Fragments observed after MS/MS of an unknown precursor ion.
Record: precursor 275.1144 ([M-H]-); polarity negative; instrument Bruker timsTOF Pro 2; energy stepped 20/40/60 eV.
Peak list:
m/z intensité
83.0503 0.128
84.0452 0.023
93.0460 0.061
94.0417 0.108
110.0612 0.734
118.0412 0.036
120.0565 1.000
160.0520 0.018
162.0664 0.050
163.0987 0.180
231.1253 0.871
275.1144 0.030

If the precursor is [M-H]-, then M = 275.1144 + 1.0073 = 276.1217 Da.
17 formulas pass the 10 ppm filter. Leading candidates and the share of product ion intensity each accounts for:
C13H16N4O3 -2.0 ppm, 100%
C10H17FN4O4 -6.2 ppm, 97%
C11H21N2O4P -8.0 ppm, 100%
C12H21ClN2O3 -8.7 ppm, 98%
Fragment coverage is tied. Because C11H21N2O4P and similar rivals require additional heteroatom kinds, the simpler C13H16N4O3 is chosen (-2.0 ppm; RDBE 8).
The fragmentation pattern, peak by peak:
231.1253 C12H15N4O-, loss of carbon dioxide (CO2)
163.0987 C8H11N4-, loss of C5H4O3
120.0565 C6H6N3-, loss of C7H9NO3
110.0612 C6H8NO-, loss of C7H7N3O2
94.0417 C4H4N3-, loss of C9H11NO3
93.0460 C5H5N2-, loss of C8H10N2O3
83.0503 C5H7O-, loss of C8H8N4O2
Our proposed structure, O=C(O)C1(C(=O)N2CCN(c3cccnn3)CC2)CC1, matches the formula C13H16N4O3.
